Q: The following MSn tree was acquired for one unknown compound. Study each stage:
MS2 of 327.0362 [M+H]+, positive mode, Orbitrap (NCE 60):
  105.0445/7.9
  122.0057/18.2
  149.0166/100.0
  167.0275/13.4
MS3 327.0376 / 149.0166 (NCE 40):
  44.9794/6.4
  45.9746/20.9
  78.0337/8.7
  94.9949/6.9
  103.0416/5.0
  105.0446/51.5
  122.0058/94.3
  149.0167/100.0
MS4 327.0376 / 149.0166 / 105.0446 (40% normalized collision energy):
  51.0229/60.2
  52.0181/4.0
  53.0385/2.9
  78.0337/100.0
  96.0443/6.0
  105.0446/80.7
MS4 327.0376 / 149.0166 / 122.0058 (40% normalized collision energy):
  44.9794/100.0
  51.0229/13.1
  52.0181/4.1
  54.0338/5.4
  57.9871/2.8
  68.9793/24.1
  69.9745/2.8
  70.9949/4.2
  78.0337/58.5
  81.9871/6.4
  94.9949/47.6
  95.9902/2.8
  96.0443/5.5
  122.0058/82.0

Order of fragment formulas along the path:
C15H11N4OS2+, minus C8H6N2OS gives C7H5N2S+, minus CS gives C6H5N2+
C15H11N4OS2+, minus C8H6N2OS gives C7H5N2S+, minus CHN gives C6H4NS+
Best-fit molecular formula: C15H10N4OS2. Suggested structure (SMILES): O=c1nc(SCc2cccc3nsnc23)[nH]c2ccccc12.
